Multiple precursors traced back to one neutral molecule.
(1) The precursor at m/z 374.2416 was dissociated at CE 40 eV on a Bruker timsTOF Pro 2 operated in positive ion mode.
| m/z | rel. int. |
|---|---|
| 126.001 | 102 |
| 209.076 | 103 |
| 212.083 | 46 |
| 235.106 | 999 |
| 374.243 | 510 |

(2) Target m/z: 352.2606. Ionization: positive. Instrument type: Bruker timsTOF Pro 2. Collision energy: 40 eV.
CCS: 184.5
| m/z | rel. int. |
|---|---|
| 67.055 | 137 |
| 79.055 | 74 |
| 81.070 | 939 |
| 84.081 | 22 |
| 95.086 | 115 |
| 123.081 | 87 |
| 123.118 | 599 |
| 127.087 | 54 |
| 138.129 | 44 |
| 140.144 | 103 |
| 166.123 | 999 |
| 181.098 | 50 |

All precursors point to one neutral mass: 351.2524 from 374.2416 as [M+Na]+, 351.2533 from 352.2606 as [M+H]+.
FORMULA: C19H33N3O3
FRAGMENTS: from the [M+Na]+ precursor, 235.106 C10H16N2NaO3+
SMILES: COCCC(=O)N1CCC(NC(=O)N2C(C)CC3CCCCC32)CC1
NAME: N-[1-(3-methoxypropanoyl)piperidin-4-yl]-2-methyl-octahydro-1H-indole-1-carboxamide
